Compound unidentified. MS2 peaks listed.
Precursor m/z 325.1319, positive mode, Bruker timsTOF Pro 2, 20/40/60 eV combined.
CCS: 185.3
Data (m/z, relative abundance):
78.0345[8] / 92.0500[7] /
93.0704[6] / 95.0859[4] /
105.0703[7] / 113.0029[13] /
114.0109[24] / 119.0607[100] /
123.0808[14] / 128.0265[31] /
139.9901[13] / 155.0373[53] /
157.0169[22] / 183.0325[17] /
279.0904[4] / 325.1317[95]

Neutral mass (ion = [M+H]+): 325.1319 - 1.0073 = 324.1246 Da.
Of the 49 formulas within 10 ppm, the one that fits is C16H21ClN2O3 (+1.7 ppm, RDBE 7).
Explaining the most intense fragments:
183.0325 C8H8ClN2O+, loss of C8H14O2
157.0169 C6H6ClN2O+, loss of C10H16O2
155.0373 C7H8ClN2+, loss of C9H14O3
139.9901 C6H3ClNO+, loss of C10H19NO2
123.0808 C8H11O+, loss of C8H11ClN2O2
119.0607 C7H7N2+, loss of C9H15ClO3
114.0109 C5H5ClN+, loss of C11H17NO3
105.0703 C8H9+, loss of C8H13ClN2O3
78.0345 C5H4N+, loss of C11H18ClNO3
The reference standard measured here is 3-chloro-N-[(1R,3R)-3-ethoxy-7-oxaspiro[3.5]nonan-1-yl]pyridine-4-carboxamide, C16H21ClN2O3, CCOC1CC(NC(=O)c2ccncc2Cl)C12CCOCC2.
